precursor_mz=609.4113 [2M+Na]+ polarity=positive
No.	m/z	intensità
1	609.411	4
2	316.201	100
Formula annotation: C16H27N3O2. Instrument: Bruker timsTOF Pro 2. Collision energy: 20 eV. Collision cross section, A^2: 278.4.
